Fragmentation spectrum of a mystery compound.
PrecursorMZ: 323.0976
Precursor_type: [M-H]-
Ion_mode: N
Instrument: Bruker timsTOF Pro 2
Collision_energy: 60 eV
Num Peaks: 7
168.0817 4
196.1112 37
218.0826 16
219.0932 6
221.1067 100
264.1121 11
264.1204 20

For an [M-H]- ion, the uncharged species has mass 323.0976 + 1.0073 = 324.1049 Da.
Elemental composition C17H16N4OS (+1.2 ppm, RDBE 12), picked from 63 formulas within 10 ppm.
Going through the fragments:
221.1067 C15H13N2-, loss of C2H2N2OS
196.1112 C14H14N-, loss of C3HN3OS
168.0817 C12H10N-, loss of C5H5N3OS
Putative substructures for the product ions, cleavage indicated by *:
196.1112 *c1c2c(nc3ccc(C)cc13)CCCC2
Assigned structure Cc1ccc2nc3c(c(C(=O)Nc4nncs4)c2c1)CCCC3; molecular formula C17H16N4OS.
